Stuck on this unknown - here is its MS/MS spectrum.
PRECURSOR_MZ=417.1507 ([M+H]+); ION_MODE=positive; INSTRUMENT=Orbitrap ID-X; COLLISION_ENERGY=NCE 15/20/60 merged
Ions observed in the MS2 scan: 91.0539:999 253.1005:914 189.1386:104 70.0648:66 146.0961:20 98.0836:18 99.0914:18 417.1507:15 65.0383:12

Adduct [M+H]+ -> M = 417.1507 - 1.0073 = 416.1434 Da
Formula: C19H21FN6O2S, +0.8 ppm, RDBE 12 (one of 90 candidates at 5 ppm).
Subformula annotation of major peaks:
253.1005 C12H17N2O2S+, loss of C7H5FN4
91.0539 C7H7+, loss of C12H15FN6O2S; benzyl/tropylium
70.0648 C4H8N+, loss of C15H14FN5O2S
Substructure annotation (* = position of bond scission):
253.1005 *CN1CCN(S(=O)(=O)Cc2ccccc2)CC1
91.0539 *Cc1ccccc1
Hence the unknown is O=S(=O)(Cc1ccccc1)N1CCN(Cc2nnnn2-c2cccc(F)c2)CC1, corresponding to C19H21FN6O2S.
